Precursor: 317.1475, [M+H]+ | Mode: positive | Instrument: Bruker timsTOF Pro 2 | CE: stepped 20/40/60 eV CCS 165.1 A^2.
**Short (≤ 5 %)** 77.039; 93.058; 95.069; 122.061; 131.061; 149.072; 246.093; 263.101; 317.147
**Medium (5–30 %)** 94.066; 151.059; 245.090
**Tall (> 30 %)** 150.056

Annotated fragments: 263.101 C11H14F3N2O2+, 245.090 C11H12F3N2O+, 150.056 C8H8NO2+, 94.066 C6H8N+
Going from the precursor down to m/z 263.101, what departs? C4H6
Which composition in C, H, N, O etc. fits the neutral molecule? C15H19F3N2O2
Putative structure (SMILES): Cc1cc(C)c(C(=O)N(CCC(F)(F)F)CC2CC2)c(=O)[nH]1
Compound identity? N-(cyclopropylmethyl)-4,6-dimethyl-2-oxo-N-(3,3,3-trifluoropropyl)-1,2-dihydropyridine-3-carboxamide
